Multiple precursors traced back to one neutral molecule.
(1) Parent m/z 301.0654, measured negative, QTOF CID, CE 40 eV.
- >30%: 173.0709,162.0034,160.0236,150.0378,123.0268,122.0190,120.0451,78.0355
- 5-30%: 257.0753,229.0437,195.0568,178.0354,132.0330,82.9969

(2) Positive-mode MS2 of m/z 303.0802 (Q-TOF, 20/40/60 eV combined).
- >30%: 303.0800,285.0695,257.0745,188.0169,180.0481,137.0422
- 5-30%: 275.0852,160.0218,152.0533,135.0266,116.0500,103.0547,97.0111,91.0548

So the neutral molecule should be 302.0727 from 301.0654 as [M-H]-, 302.0729 from 303.0802 as [M+H]+.
{"formula": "C15H14N2O3S", "fragments": "from the [M-H]- precursor, 160.0236 C9H6NS-; 150.0378 C8H8NS-; 123.0268 C7H7S-; 122.0190 C7H6S-; 78.0355 C5H4N-", "smiles": "O=C(O)c1ccc(C(=O)N2CCCC2c2ccsc2)cn1"}
